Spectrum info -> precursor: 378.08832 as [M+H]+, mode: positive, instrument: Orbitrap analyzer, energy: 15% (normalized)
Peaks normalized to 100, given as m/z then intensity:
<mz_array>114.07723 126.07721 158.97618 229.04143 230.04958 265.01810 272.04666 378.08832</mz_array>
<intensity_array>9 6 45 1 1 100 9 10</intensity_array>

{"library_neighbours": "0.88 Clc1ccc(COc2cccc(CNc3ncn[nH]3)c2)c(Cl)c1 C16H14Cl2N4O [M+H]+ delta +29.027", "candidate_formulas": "C17H17Cl2N5O (+0.1 ppm), C12H22ClFNO7P (+1.1 ppm), C14H17ClF5NO3 (-1.8 ppm), C14H16N7O2PS (-3.5 ppm), C13H9F2N9O3 (+3.7 ppm); 76 CHNOPSFCl formulas within 5 ppm", "formula": "C17H17Cl2N5O", "fragments": "265.01810 C14H11Cl2O+, 158.97618 C7H5Cl2+, 126.07721 C4H8N5+, 114.07723 C3H8N5+", "smiles": "CCn1nnc(NCc2ccccc2OCc2ccc(Cl)cc2Cl)n1"}
